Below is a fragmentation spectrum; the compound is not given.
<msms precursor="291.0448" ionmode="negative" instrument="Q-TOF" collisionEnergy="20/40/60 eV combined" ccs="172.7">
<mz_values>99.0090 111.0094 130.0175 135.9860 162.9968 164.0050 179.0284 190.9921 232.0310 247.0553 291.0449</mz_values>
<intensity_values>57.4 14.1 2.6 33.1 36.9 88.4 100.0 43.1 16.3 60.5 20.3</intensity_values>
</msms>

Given [M-H]-, one obtains M = 291.0448 + 1.0073 = 292.0521 Da.
Taking C13H12N2O4S from the 64 candidates at 10 ppm (+1.0 ppm error, RDBE 9).
Interpreting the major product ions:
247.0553 C12H11N2O2S-, loss of carbon dioxide (CO2)
190.9921 C8H3N2O2S-, loss of C5H8O2
179.0284 C8H7N2OS-, loss of C5H4O3
164.0050 C7H4N2OS-, loss of C6H7O3
99.0090 C4H3O3-, loss of C9H8N2OS
Rough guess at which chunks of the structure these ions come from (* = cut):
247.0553 *C1CC(=O)N(c2nc3ccc(OC)cc3s2)C1
179.0284 *N(*)c1nc2ccc(OC)cc2s1
99.0090 *C(=O)CC(*)C(=O)O
Best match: COc1ccc2nc(N3CC(C(=O)O)CC3=O)sc2c1 [C13H12N2O4S]
